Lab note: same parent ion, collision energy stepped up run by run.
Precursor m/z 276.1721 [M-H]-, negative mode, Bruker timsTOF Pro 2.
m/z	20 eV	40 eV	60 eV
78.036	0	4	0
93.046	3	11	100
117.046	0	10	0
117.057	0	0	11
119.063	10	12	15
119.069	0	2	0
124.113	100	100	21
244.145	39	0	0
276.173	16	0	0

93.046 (C5H5N2-) becomes the base peak at high energy, while 124.113 (C8H14N-) holds that role at low energy.
- Label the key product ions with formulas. 244.145 C14H18N3O-; 124.113 C8H14N-; 119.063 C7H7N2-; 93.046 C5H5N2-
- Chemical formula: C15H23N3O2
- Putative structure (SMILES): COCCN(C(=O)Nc1cccnc1)C1CCCC1C
